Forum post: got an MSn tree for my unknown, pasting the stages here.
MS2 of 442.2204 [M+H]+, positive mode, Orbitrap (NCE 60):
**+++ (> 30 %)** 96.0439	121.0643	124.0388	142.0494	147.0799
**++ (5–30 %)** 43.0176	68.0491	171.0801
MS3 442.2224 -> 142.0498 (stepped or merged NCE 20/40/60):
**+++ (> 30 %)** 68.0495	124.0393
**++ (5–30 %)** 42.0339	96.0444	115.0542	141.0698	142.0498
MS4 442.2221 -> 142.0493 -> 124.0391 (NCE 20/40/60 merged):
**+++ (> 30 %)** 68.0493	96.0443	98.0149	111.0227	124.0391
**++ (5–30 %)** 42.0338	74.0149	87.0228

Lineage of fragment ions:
C25H32NO6+ -(C19H24O3)-> C6H8NO3+ -(H2O)-> C6H6NO2+
Which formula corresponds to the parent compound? C25H31NO6
Structure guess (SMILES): CC(=O)OCC(=O)C12N=C(C)OC1CC1C3CCC4=CC(=O)C=CC4(C)C3C(O)CC12C
Substance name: Deflazacort
